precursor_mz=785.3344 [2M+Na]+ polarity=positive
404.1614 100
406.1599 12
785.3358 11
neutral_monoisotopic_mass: 381.1722. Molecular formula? C18H27N3O4S. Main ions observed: 404.1614 C18H27N3NaO4S+. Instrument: Bruker timsTOF Pro 2. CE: 20 eV. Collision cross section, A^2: 278.8.
